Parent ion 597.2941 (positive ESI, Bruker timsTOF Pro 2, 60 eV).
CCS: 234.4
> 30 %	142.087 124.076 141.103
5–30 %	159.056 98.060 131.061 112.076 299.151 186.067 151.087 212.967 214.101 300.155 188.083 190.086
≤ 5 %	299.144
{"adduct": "[2M+H]+", "formula": "C16H18N4O2", "precursor_ion": "C32H37N8O4+", "fragments": "159.056 C9H7N2O+; 141.103 C7H13N2O+; 131.061 C8H7N2+; 124.076 C7H10NO+; 98.060 C5H8NO+", "groups": "amide, lactam, benzene ring, pyrazole", "name": "1-{1-[2-(1H-indazol-6-yl)acetyl]azetidin-3-yl}pyrrolidin-2-one", "smiles": "O=C(Cc1ccc2cn[nH]c2c1)N1CC(N2CCCC2=O)C1"}
